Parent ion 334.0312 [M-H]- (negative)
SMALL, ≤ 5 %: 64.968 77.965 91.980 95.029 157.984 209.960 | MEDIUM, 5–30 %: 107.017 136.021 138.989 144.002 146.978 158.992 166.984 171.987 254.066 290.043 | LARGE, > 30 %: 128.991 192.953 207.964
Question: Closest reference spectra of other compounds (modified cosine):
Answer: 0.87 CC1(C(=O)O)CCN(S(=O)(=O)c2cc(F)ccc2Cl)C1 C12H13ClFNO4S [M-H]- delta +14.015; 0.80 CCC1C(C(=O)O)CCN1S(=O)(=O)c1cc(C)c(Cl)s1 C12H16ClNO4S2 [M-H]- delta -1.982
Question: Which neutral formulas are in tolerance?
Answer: C13H15ClFNO4S (-2.9 ppm), C10H9N9OS2 (+4.0 ppm), C12H10ClN7OS (+8.6 ppm), C12H9F4N3O2S (+9.9 ppm); 97 CHNOPSFCl formulas within 10 ppm
Question: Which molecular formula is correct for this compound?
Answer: C13H15ClFNO4S
Question: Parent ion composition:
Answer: C13H14ClFNO4S-
Question: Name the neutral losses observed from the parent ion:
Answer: CO2 (carbon dioxide) to 290.043
Question: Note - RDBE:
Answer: 6
Question: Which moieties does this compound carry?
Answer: carboxylic acid; sulfonamide; benzene ring; pyrrolidine; aryl fluoride; aryl chloride
Question: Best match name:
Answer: 1-(2-chloro-4-fluorobenzenesulfonyl)-2-ethylpyrrolidine-3-carboxylic acid
Question: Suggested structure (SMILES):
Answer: CCC1C(C(=O)O)CCN1S(=O)(=O)c1ccc(F)cc1Cl
Question: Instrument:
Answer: Bruker timsTOF Pro 2
Question: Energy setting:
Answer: 40 eV
Question: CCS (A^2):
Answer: 168.3
